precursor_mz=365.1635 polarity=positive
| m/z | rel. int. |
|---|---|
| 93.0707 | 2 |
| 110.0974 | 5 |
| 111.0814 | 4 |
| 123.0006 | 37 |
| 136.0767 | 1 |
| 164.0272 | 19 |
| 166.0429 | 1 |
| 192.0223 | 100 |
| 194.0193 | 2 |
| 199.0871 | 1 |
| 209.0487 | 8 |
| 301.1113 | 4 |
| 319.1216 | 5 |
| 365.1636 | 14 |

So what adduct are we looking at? [M+H]+. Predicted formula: C19H25ClN2O3. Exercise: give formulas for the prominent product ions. 319.1216 C17H20ClN2O2+; 301.1113 C17H18ClN2O+; 209.0487 C10H10ClN2O+; 192.0223 C10H7ClNO+; 164.0272 C9H7ClN+; 111.0814 C7H11O+; 110.0974 C7H12N+. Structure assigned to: 3-chloro-N-[3-ethoxy-1-(hydroxymethyl)-2,2-dimethylcyclobutyl]-1-methyl-1H-indole-2-carboxamide. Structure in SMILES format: CCOC1CC(CO)(NC(=O)c2c(Cl)c3ccccc3n2C)C1(C)C. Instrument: Bruker timsTOF Pro 2. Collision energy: 20/40/60 eV combined. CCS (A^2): 183.8.
